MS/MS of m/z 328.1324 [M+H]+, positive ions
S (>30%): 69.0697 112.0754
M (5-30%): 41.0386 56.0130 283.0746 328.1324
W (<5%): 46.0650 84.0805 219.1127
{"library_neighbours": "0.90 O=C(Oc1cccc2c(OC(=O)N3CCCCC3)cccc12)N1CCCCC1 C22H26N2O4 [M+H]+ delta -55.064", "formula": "C14H21N3O4S", "groups": "aniline nitrogen, sulfonamide, carbamate, benzene ring, piperidine", "smiles": "CN(C)S(=O)(=O)Nc1cccc(OC(=O)N2CCCCC2)c1", "instrument": "Orbitrap ID-X, MSn scans merged into one pseudo-MS2", "collision_energy": "NCE 20/30/40/60 merged"}
